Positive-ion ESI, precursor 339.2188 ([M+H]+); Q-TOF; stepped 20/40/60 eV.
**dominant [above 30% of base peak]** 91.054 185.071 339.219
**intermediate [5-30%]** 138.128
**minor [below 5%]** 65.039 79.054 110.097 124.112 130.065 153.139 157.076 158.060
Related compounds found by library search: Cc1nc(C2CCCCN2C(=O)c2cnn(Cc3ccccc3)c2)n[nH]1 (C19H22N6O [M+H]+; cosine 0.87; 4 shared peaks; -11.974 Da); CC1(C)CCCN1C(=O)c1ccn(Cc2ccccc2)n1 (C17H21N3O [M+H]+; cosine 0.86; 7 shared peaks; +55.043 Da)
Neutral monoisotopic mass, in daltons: 338.2107
Formulas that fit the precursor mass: C17H35FOS2 (+0.6 ppm), C12H28ClFN8 (+1.7 ppm), C20H26N4O (+2.5 ppm); 24 CHNOPSFCl formulas within 10 ppm
What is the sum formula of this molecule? C20H26N4O
Composition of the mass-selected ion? C20H27N4O+
Name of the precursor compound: 2-(1-benzyl-1H-pyrazole-3-carbonyl)-7-methyl-2,7-diazaspiro[4.5]decane
Deduced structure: CN1CCCC2(CCN(C(=O)c3ccn(Cc4ccccc4)n3)C2)C1
